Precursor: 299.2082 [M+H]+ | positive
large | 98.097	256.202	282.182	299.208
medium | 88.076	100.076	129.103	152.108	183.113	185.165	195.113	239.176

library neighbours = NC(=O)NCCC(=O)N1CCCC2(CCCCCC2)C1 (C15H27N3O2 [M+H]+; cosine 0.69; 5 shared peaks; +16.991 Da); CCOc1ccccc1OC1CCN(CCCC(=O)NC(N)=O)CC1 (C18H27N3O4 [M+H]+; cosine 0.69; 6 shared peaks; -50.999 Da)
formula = C14H26N4O3
fragments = 282.182 C14H24N3O3+, 256.202 C13H26N3O2+, 239.176 C13H23N2O2+, 195.113 C10H15N2O2+, 185.165 C10H21N2O+, 152.108 C9H14NO+, 100.076 C5H10NO+, 98.097 C6H12N+
neutral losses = H3N (ammonia) to 282.182, CHNO (isocyanic acid) to 256.202
groups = amide; tertiary amine; urea; morpholine; pyrrolidine
smiles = C(C)C1CN(C(=O)CCNC(N)=O)CC1N1CCOCC1
instrument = Bruker timsTOF Pro 2
collision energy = 20/40/60 eV combined
ccs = 163.5
